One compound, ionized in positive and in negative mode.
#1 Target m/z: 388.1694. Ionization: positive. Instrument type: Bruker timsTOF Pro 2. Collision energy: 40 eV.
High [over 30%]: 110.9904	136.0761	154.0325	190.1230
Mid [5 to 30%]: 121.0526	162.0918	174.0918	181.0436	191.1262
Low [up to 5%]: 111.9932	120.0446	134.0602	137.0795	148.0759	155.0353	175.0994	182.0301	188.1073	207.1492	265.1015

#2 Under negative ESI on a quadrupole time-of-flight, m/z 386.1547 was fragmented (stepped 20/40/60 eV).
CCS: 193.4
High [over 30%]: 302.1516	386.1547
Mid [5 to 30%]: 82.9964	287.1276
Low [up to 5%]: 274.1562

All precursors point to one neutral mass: 387.1621 from 388.1694 as [M+H]+, 387.1620 from 386.1547 as [M-H]-.
{"formula": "C20H25N3O3S", "fragments": "from the [M+H]+ precursor, 190.1230 C12H16NO+, 162.0918 C10H12NO+, 154.0325 C7H8NOS+, 136.0761 C8H10NO+, 110.9904 C5H3OS+", "smiles": "COc1ccccc1N1CCC(NC(=O)C(C)NC(=O)c2cccs2)CC1", "name": "N-[1-(2-methoxyphenyl)piperidin-4-yl]-2-[(thiophen-2-yl)formamido]propanamide"}
